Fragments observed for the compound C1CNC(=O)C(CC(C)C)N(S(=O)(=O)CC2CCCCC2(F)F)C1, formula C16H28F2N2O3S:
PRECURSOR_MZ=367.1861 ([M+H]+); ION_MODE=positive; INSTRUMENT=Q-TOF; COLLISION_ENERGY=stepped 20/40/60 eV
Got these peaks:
<peaks>
[84.082,16] = C5H10N+
[93.071,6]
[113.077,13] = C7H10F+
[127.124,11] = C7H15N2+
[240.087,46] = C9H16F2NO2S+
[296.150,6] = C13H24F2NO2S+
[339.192,100] = C15H29F2N2O2S+
[367.187,15] = C16H29F2N2O3S+
</peaks>
